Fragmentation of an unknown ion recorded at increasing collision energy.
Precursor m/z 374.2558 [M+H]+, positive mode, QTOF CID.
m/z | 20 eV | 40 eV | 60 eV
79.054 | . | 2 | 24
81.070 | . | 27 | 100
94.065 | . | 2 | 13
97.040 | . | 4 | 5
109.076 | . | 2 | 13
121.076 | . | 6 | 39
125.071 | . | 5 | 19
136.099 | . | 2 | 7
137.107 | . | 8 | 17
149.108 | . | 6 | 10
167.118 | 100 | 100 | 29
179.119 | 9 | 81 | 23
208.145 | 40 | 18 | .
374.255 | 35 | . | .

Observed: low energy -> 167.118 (C9H15N2O+) base peak; high energy -> 81.070 (C6H9+) base peak.
Question: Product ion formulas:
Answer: 208.145 C11H18N3O+, 179.119 C10H15N2O+, 167.118 C9H15N2O+, 137.107 C8H13N2+, 125.071 C6H9N2O+, 121.076 C7H9N2+, 109.076 C6H9N2+, 94.065 C6H8N+
Question: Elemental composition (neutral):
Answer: C20H31N5O2
Question: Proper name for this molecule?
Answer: 4-(3-ethyl-1,2,4-oxadiazol-5-yl)-N-{[(2R,3S)-2-(1-ethyl-1H-pyrazol-5-yl)oxolan-3-yl]methyl}cyclohexan-1-amine
Question: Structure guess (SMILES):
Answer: CCc1noc(C2CCC(NCC3CCOC3c3ccnn3CC)CC2)n1
